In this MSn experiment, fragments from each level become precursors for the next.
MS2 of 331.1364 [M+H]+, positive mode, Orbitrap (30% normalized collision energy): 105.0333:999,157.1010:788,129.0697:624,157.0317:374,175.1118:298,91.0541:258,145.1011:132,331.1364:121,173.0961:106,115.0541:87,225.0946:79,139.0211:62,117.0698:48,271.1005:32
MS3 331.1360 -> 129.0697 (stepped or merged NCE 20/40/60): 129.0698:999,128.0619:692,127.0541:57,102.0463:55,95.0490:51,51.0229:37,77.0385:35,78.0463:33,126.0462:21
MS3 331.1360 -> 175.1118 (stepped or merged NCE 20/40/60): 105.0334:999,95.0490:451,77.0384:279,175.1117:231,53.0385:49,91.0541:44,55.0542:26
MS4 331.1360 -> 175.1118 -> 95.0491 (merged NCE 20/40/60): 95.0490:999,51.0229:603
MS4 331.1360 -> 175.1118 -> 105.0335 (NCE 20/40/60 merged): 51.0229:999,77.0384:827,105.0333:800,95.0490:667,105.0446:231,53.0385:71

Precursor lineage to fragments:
C19H23O3S+ -(C9H14O3S)-> C10H9+
C19H23O3S+ -(C7H8O2S)-> C12H15O+ -(C6H8)-> C6H7O+
C19H23O3S+ -(C7H8O2S)-> C12H15O+ -(C5H10)-> C7H5O+
formula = C19H22O3S
smiles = Cc1ccc(S(=O)(=O)CCCCCC(=O)c2ccccc2)cc1
